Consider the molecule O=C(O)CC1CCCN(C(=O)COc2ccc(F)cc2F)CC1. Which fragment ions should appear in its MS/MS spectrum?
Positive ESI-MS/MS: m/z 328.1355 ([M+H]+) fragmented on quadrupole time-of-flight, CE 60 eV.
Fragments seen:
Big peaks [above 30% of base peak]:
82.0657 96.0816 98.0970 112.1129 140.1072 142.0869
Mid-size peaks [5-30%]:
79.0547 81.0702 95.0297 113.0204 115.0361 138.0921
